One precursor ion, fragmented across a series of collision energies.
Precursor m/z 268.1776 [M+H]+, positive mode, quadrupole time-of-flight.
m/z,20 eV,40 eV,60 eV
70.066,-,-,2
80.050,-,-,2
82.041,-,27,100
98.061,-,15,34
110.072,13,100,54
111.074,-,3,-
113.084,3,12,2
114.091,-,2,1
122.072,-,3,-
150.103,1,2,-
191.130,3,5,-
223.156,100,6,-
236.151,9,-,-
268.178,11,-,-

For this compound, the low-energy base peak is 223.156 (C11H19N4O+) and the high-energy base peak is 82.041 (C3H4N3+).
Fragments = 223.156 C11H19N4O+; 110.072 C5H8N3+; 98.061 C5H8NO+; 82.041 C3H4N3+
Formula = C12H21N5O2
Smiles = CCn1ncc(CN2CCCC2(COC)C(N)=O)n1
